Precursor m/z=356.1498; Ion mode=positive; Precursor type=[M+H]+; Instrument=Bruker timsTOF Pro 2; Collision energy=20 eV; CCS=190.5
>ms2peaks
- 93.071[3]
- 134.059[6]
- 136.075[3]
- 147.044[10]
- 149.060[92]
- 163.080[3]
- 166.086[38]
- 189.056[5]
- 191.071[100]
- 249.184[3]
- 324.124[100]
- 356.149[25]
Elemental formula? C20H21NO5
Give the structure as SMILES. COC(=O)c1ccc(C)c(NC(=O)CCc2ccc3c(c2)OCCO3)c1
